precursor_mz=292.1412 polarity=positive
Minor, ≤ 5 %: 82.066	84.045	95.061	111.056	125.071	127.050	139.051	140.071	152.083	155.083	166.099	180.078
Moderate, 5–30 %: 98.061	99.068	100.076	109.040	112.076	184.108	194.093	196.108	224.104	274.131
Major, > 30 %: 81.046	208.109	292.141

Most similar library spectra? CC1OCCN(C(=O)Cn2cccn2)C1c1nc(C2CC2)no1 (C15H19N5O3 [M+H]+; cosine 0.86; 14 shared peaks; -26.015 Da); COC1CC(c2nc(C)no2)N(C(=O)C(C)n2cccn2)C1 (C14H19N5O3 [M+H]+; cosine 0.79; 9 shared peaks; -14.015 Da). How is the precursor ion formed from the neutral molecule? [M+H]+. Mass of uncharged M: 291.1331. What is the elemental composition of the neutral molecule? C13H17N5O3. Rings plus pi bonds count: 8. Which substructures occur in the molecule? amide; morpholine; pyrazole. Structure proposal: Cc1noc(C2C(C)OCCN2C(=O)Cn2cccn2)n1. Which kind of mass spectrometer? Bruker timsTOF Pro 2. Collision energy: 20/40/60 eV combined. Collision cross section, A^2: 165.6.
